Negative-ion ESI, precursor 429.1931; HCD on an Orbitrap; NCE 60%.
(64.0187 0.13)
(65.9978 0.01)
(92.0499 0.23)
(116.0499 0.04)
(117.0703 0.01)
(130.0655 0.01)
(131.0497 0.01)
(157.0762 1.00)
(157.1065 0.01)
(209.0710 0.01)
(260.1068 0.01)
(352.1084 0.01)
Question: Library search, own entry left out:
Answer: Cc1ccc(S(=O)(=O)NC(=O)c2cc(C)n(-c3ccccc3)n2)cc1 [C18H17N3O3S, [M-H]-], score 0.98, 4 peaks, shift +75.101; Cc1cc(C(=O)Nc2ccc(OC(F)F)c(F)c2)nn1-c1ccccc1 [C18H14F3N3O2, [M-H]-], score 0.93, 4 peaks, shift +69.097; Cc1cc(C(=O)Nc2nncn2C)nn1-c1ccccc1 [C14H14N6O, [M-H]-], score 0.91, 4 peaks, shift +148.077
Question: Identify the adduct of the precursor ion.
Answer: [M-H]-
Question: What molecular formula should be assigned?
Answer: C25H26N4O3
Question: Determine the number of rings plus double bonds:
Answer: 15
Question: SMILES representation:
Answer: Cc1c(C(O)=C2C(=O)C(=O)N(CCN(C)C)C2c2ccccc2)cnn1-c1ccccc1
